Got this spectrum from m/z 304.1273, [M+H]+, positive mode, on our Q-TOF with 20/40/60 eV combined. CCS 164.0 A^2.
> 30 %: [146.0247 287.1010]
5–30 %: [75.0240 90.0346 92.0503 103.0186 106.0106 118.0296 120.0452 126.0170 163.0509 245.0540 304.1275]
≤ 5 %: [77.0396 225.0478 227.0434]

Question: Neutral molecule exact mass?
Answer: 303.1195
Question: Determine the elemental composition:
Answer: C13H16F3N3O2
Question: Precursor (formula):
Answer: C13H17F3N3O2+
Question: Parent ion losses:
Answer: H3N (ammonia) to 287.1010
Question: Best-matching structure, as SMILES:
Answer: CCCN(CC(F)(F)F)C(=O)c1cccc(NC(N)=O)c1
